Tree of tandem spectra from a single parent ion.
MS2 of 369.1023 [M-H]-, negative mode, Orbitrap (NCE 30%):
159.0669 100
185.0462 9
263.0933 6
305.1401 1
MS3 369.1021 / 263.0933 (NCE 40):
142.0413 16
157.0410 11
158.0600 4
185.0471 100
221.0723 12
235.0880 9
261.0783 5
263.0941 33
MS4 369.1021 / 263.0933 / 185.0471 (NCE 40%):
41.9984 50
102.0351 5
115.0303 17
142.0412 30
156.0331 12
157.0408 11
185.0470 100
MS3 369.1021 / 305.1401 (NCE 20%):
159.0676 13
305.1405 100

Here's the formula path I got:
C18H17N4O3S-, minus C3H6O2S gives C15H11N4O-, minus C6H6 gives C9H5N4O-
FORMULA	C18H18N4O3S
SMILES	CC(C)S(=O)(=O)c1ccccc1C(=O)Nc1cccc(-c2ncn[nH]2)c1
NAME	2-(propane-2-sulfonyl)-N-[3-(4H-1,2,4-triazol-3-yl)phenyl]benzamide
